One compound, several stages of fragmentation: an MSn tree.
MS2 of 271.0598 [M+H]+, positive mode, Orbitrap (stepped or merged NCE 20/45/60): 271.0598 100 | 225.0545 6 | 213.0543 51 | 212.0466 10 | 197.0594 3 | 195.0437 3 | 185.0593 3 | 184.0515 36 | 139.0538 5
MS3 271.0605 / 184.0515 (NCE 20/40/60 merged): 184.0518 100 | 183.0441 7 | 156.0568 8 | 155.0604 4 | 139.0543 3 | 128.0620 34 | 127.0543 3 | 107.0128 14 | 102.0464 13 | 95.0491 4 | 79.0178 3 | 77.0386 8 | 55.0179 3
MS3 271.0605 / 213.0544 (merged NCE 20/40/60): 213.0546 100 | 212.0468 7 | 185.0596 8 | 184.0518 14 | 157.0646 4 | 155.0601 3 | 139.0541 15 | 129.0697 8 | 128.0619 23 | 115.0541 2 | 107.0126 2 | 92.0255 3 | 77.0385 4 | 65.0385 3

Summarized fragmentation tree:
C15H11O5+, minus C3H3O3 gives C12H8O2+
C15H11O5+, minus C2H2O2 gives C13H9O3+
Empirical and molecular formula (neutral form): C15H10O5
Structure, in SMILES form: O=c1c2ccccc2oc2cc(OCC(=O)O)ccc12
Name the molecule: 2-((9-oxo-9H-xanthen-3-yl)oxy)acetic acid
